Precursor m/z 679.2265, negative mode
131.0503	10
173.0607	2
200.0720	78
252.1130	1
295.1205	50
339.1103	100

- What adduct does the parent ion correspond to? [2M-H]-
- Chemical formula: C17H16N4O4
- Major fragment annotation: 339.1103 C17H15N4O4-, 295.1205 C16H15N4O2-, 200.0720 C12H10NO2-, 131.0503 C9H7O-
- Annotation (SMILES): c1(C(=O)N2Cc3nnc(C)n3CC2C(=O)O)coc2c(C)cccc12
- MS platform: Bruker timsTOF Pro 2
- Collision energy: stepped 20/40/60 eV
- CCS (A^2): 249.9
